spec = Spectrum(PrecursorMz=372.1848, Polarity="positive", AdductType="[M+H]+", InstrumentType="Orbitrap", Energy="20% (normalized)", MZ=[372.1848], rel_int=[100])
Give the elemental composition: C19H25N5OS. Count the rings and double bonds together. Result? 10.
